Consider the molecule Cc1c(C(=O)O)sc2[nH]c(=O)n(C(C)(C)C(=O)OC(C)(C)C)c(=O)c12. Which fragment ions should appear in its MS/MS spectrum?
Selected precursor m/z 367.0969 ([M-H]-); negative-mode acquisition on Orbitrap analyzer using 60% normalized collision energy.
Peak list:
Product m/z;I;Ion
267.043;30;C11H11N2O4S-
237.072;21;
224.997;307;C8H5N2O4S-
223.054;255;C10H11N2O2S-
202.134;293;
181.007;999;C7H5N2O2S-
179.999;49;
138.001;92;
136.009;88;C6H4N2S-
70.996;33;
65.998;66;
57.034;39;C3H5O-
41.998;108;CNO-
